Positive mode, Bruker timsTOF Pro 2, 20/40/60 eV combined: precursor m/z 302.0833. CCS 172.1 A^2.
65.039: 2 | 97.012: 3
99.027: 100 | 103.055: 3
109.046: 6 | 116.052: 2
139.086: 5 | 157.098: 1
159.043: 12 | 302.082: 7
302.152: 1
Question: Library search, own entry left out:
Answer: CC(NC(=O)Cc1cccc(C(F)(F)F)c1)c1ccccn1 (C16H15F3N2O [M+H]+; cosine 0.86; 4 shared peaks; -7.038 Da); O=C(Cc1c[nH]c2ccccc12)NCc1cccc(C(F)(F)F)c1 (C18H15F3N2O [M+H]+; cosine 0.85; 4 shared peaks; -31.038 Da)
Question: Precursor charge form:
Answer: [M+H-H2O]+
Question: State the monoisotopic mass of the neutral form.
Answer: 319.0854
Question: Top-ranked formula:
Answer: C14H16F3NO2S
Question: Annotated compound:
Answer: N-[(3-hydroxythiolan-3-yl)methyl]-2-[4-(trifluoromethyl)phenyl]acetamide
Question: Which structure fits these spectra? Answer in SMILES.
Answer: O=C(Cc1ccc(C(F)(F)F)cc1)NCC1(O)CCSC1
